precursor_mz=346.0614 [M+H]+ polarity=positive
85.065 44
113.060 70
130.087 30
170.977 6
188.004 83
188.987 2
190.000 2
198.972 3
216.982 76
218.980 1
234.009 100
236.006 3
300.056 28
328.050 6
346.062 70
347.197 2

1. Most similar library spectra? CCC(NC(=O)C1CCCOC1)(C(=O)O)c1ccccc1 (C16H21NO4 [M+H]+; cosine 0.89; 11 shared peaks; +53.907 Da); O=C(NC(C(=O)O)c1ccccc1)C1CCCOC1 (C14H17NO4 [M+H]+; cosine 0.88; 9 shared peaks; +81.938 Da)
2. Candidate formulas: C15H17Cl2NO4 (+1.9 ppm), C14H17ClNO5P (+2.4 ppm), C10H15F3N3O3PS (+5.0 ppm); 107 CHNOPSFCl formulas within 10 ppm
3. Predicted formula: C15H17Cl2NO4
4. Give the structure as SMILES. CC(NC(=O)C1CCCOC1)(C(=O)O)c1ccc(Cl)c(Cl)c1
5. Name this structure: 2-(3,4-dichlorophenyl)-2-[(oxan-3-yl)formamido]propanoic acid
6. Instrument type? Bruker timsTOF Pro 2
7. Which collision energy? 20 eV
8. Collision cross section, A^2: 176.3
